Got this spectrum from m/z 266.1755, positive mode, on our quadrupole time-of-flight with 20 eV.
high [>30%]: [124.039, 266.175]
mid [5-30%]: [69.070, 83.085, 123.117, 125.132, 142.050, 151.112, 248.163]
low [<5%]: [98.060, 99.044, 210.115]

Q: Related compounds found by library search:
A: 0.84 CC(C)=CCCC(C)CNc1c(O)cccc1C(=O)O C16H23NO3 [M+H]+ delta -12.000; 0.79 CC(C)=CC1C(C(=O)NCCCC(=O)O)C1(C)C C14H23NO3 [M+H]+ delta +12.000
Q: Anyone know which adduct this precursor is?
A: [M+H]+
Q: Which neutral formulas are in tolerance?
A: C8H23N7OS (-1.0 ppm), C15H23NO3 (+1.6 ppm), C13H25F2NS (+2.4 ppm); 8 CHNOPSFCl formulas within 10 ppm
Q: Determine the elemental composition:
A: C15H23NO3
Q: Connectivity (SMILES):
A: CC(C)=CC1C(C(=O)NC2CC(C(=O)O)C2)C1(C)C
Q: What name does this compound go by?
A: (1s,3s)-3-[2,2-dimethyl-3-(2-methylprop-1-en-1-yl)cyclopropaneamido]cyclobutane-1-carboxylic acid
